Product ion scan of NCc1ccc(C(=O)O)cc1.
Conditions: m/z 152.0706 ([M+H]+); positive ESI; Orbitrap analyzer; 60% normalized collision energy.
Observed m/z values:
m_z:51.0227 rel:5
m_z:53.0383 rel:6
m_z:55.0176 rel:6
m_z:65.0382 rel:5
m_z:77.0382 rel:5 ion:C6H5+
m_z:79.0538 rel:19 ion:C6H7+
m_z:89.0381 rel:3 ion:C7H5+
m_z:91.0538 rel:2 ion:C7H7+
m_z:95.0487 rel:73 ion:C6H7O+
m_z:107.0487 rel:100 ion:C7H7O+
